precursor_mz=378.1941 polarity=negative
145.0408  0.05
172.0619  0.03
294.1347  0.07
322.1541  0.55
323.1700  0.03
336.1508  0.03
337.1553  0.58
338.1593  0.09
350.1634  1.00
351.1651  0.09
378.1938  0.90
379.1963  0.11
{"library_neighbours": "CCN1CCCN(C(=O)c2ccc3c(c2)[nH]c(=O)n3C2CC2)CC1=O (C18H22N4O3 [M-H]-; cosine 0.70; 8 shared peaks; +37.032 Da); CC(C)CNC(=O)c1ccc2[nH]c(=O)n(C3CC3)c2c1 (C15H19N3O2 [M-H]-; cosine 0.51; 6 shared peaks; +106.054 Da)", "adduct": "[M-H]-", "neutral_mass": "379.2008", "formula": "C21H25N5O2", "fragments": "350.1634 C19H20N5O2-, 337.1553 C18H19N5O2-, 294.1347 C16H16N5O-", "name": "1-cyclopropyl-5-[4-(1-ethyl-1H-pyrazol-5-yl)piperidine-1-carbonyl]-2,3-dihydro-1H-1,3-benzodiazol-2-one", "smiles": "CCn1nccc1C1CCN(C(=O)c2ccc3c(c2)[nH]c(=O)n3C2CC2)CC1", "instrument": "Bruker timsTOF Pro 2", "collision_energy": "40 eV", "ccs": "207.4"}
